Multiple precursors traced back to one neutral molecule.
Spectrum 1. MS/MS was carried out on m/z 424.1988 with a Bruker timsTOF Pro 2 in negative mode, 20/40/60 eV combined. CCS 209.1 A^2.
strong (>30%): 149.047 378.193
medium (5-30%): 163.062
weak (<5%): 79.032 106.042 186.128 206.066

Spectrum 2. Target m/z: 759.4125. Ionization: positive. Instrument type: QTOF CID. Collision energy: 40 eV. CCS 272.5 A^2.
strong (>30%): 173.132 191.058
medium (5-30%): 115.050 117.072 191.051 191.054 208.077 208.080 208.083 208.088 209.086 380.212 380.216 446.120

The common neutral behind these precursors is 379.2006 from 424.1988 as [M+HCOO]-; 379.2026 from 759.4125 as [2M+H]+.
Formula	C21H25N5O2
Fragments	from the [2M+H]+ precursor, 208.083 C8H10N5O2+, 191.058 C8H7N4O2+, 173.132 C13H17+
Smiles	c1cccc2c1C(NC(=O)Cn1cnc3c(cnn3C)c1=O)CC(C)(C)CC2
